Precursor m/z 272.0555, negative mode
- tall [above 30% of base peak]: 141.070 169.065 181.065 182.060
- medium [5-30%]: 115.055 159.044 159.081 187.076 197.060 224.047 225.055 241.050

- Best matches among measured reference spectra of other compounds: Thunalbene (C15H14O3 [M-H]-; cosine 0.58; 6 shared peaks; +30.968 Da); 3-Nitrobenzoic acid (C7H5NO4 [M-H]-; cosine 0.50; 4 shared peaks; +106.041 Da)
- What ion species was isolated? [M-H]-
- Which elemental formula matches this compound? C14H11NO5
- What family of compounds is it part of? Benzenoids > Benzene and substituted derivatives > Benzophenones
- Record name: Tolcapone
- Structural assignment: Cc1ccc(C(=O)c2cc(O)c(O)c([N+](=O)[O-])c2)cc1
- Instrument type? Orbitrap ID-X
- Collision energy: 60% (normalized)
